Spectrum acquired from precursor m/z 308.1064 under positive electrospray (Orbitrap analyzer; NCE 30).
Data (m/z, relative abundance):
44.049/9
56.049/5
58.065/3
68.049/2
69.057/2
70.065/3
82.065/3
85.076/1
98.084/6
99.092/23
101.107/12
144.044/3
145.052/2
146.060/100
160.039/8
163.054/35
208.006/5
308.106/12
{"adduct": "[M+H]+", "formula": "C14H17N3O3S", "smiles": "O=c1[nH]ccc2c(S(=O)(=O)N3CCCNCC3)cccc12", "name": "Hydroxyfasudil"}
